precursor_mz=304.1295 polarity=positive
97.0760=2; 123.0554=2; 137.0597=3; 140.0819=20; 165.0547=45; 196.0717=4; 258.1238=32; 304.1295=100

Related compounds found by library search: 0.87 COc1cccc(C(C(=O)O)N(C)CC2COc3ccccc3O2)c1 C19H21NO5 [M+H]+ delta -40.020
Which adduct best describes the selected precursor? [M+H]+
Composition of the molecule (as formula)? C15H17N3O4
Losses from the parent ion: CH2O2 (formic acid (or H2O + CO)) to 258.1238
Rings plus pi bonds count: 9
Resolved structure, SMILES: COc1ccc(C(NC(=O)c2cc(C)nn2C)C(=O)O)cc1
Instrument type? Orbitrap ID-X
Energy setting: NCE 20%
